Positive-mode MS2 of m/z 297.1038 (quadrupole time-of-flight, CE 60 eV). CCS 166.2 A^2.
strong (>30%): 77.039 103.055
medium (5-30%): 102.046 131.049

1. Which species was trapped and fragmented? [M+H]+
2. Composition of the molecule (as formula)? C17H13FN2O2
3. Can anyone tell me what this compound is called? 4-(4-ethenylbenzoyl)-8-fluoro-1,2,3,4-tetrahydroquinoxalin-2-one
4. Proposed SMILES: C=Cc1ccc(C(=O)N2CC(=O)Nc3c(F)cccc32)cc1
